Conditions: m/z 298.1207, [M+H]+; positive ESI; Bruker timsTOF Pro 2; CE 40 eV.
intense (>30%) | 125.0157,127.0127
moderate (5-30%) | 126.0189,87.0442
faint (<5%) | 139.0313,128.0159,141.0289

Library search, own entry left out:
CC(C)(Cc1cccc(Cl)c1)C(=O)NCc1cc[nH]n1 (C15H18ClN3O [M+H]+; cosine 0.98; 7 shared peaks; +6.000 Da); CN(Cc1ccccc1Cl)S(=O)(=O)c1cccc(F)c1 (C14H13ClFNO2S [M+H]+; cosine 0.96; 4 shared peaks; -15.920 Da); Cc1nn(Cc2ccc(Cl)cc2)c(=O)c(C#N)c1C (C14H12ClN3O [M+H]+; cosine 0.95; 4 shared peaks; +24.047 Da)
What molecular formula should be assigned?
C15H20ClNO3
For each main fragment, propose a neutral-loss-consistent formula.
125.0157 C7H6Cl+, 87.0442 C4H7O2+
Which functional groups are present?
amide, benzene ring, aryl chloride
What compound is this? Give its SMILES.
CC(C)C(NC(=O)C1COCCO1)c1ccccc1Cl
Compound:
N-[1-(2-chlorophenyl)-2-methylpropyl]-1,4-dioxane-2-carboxamide
